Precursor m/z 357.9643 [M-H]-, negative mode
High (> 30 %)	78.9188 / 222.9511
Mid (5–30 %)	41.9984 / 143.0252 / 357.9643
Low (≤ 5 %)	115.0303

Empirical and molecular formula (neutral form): C15H10BrN3OS. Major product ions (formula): 78.9188 Br-, 41.9984 CNO-. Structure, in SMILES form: O=C(Nc1nc(-c2ccccc2)ns1)c1cccc(Br)c1. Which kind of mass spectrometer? Orbitrap ID-X, MSn scans merged into one pseudo-MS2. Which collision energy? merged NCE 20/40/45/60.
